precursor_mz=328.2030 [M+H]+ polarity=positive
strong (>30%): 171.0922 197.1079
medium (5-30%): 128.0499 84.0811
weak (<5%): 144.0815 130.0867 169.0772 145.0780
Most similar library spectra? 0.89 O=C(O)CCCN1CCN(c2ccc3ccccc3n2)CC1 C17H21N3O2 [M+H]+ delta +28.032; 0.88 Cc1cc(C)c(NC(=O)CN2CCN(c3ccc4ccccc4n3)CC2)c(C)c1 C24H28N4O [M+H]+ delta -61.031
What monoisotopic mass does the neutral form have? 327.1947
Formulas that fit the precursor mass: C19H25N3O2 (+3.2 ppm), C13H27F2N3O4 (-3.8 ppm), C16H29N3O2S (-7.1 ppm); 27 CHNOPSFCl formulas within 10 ppm
Assigned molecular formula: C19H25N3O2
How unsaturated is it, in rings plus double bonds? 9
Best-matching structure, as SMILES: CCOC(=O)C(CC)N1CCN(c2ccc3ccccc3n2)CC1
MS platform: Bruker timsTOF Pro 2
CE: 40 eV
CCS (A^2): 183.8
